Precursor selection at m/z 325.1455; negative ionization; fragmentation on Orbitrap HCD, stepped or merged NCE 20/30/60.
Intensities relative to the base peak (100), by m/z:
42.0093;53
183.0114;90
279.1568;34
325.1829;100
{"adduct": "[M-H]-", "formula": "C13H22N6O2S", "precursor_ion": "C13H21N6O2S-", "fragments": "279.1568 C12H19N6O2-; 42.0093 N3-", "name": "N-(3-Azidopropyl)biotinamide", "smiles": "[N-]=[N+]=NCCCNC(=O)CCCCC1SCC2NC(=O)NC21"}
